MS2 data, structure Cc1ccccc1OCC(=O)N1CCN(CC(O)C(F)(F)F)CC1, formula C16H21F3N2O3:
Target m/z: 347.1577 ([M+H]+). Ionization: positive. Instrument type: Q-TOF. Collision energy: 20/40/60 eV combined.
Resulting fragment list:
Big peaks: 347.159 [C16H22F3N2O3+]
Mid-size peaks: 91.055 [C7H7+], 121.065, 142.048 [C4H7F3NO+], 156.064 [C5H9F3NO+], 168.064 [C6H9F3NO+], 199.106 [C7H14F3N2O+], 211.106 [C8H14F3N2O+], 304.116 [C14H17F3NO3+]
Small peaks: 93.071, 98.084 [C5H10N2+], 99.092 [C5H11N2+], 113.022 [C3H4F3O+], 155.056 [C5H8F3NO+], 197.090 [C7H12F3N2O+]
Ion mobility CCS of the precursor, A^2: 174.5
